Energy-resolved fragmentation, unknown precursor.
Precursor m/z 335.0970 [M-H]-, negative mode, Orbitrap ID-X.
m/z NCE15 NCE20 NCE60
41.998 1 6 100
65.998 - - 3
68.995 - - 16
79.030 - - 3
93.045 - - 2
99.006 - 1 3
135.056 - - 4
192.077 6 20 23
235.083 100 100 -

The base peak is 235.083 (C10H11N4O3-) when the collision energy is low and 41.998 (CNO-) when it is high.
Formula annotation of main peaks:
235.083 C10H11N4O3-, 192.077 C9H10N3O2-, 68.995 CF3-, 41.998 CNO-
MolecularFormula:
C12H15F3N4O4
What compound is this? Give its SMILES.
C1CC(NC(=O)OCC(F)(F)F)CN1c1cc(=O)n(C)c(=O)[nH]1
